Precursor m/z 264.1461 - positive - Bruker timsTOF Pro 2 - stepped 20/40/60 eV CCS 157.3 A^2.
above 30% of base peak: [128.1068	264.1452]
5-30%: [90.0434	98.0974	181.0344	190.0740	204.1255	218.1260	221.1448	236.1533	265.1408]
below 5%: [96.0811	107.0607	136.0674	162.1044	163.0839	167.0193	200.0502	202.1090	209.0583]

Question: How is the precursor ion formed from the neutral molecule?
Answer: [M+H-H2O]+
Question: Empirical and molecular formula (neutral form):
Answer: C12H19N5O3
Question: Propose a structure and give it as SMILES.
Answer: C1CCN(CC(=O)Nc2ncn(C)n2)C(=O)C(OC)C1
